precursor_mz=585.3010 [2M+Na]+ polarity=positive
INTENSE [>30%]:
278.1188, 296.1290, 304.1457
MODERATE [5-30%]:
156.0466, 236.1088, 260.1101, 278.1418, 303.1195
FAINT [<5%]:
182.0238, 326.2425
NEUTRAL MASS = 281.1562
FORMULA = C14H23N3OS
SMILES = Cc1ncc(CNC(=O)N(C2CC2)C(C)C(C)C)s1
INSTRUMENT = Bruker timsTOF Pro 2
COLLISION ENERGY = 40 eV
CCS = 232.8
